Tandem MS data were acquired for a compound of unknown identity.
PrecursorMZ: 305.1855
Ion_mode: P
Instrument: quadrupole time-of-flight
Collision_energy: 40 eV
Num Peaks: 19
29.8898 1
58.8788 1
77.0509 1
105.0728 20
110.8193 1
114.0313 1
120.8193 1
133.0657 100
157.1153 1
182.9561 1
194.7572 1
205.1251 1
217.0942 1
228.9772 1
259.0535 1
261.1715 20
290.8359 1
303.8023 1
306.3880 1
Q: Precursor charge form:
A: [M+H]+
Q: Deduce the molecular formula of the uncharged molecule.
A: C17H24N2O3
Q: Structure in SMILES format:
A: CNC(=O)C1(COC)CCCN1Cc1ccc2c(c1)CCO2
